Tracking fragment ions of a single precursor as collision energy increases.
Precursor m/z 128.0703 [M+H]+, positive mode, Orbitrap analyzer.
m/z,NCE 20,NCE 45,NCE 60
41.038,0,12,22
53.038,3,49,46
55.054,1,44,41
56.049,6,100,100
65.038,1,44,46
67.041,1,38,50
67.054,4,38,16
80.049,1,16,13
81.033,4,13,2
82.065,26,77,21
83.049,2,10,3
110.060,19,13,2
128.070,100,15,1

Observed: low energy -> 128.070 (C6H10NO2+) base peak; high energy -> 56.049 (C3H6N+) base peak.
formula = C6H9NO2
smiles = O=C(O)C12CC(CN1)C2
